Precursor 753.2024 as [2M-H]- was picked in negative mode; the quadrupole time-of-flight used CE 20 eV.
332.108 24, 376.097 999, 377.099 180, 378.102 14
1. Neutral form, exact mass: 377.1045
2. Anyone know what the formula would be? C17H19N3O5S
3. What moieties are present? carboxylic acid; amide; sulfone; benzene ring; pyrazole
4. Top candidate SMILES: CS(=O)(=O)C1(C(=O)NCc2cccc(-n3ccc(C(=O)O)n3)c2)CCC1
